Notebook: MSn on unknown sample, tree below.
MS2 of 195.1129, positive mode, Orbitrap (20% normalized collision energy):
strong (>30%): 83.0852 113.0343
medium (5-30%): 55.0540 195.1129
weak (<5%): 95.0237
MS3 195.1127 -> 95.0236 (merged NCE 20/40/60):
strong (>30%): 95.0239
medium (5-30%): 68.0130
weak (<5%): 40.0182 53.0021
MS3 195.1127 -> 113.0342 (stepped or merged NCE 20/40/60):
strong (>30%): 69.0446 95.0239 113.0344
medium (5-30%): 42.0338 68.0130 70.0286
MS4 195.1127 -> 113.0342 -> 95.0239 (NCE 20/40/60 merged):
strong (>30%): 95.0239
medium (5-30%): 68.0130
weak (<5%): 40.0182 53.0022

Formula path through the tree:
C10H15N2O2+ -(C6H12O)-> C4H3N2O+
C10H15N2O2+ -(C6H10)-> C4H5N2O2+ -(H2O)-> C4H3N2O+
{"adduct": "[M+H]+", "formula": "C10H14N2O2", "smiles": "O=C(O)c1cnn(C2CCCCC2)c1"}
